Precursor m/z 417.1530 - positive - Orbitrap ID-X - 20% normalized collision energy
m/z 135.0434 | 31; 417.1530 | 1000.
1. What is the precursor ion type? [M+H]+
2. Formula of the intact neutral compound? C21H19F3N4O2
3. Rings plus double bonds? 13
4. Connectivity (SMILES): O=C(NC1(c2nc(-c3ccncc3)no2)CCCCC1)c1ccc(C(F)(F)F)cc1
5. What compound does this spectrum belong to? N-{1-[3-(pyridin-4-yl)-1,2,4-oxadiazol-5-yl]cyclohexyl}-4-(trifluoromethyl)benzamide
